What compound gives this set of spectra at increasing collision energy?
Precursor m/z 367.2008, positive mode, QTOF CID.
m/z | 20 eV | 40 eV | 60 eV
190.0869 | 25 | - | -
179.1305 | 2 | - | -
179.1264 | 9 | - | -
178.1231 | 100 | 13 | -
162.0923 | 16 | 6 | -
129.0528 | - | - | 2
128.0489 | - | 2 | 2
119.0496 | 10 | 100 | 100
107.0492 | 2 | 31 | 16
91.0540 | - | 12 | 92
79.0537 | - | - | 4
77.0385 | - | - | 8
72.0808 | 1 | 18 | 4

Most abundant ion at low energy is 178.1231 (C11H16NO+); at high energy it is 119.0496 (C8H7O+).
Which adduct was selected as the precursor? [M+H]+. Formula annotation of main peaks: 190.0869 C11H12NO2+, 178.1231 C11H16NO+, 162.0923 C10H12NO+, 119.0496 C8H7O+, 107.0492 C7H7O+, 91.0540 C7H7+, 72.0808 C4H10N+. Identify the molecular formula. C22H26N2O3. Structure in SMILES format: C1(C)(C)CN(C(=O)C(C)NC(=O)c2cccc(C)c2)Cc2ccccc2O1. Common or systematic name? N-[1-(2,2-dimethyl-2,3,4,5-tetrahydro-1,4-benzoxazepin-4-yl)-1-oxopropan-2-yl]-3-methylbenzamide.
